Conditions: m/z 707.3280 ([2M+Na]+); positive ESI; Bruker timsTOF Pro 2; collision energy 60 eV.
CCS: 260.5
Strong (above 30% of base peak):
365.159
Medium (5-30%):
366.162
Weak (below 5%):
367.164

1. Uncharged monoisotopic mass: 342.1692
2. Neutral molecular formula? C18H22N4O3
3. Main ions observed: 365.159 C18H22N4NaO3+
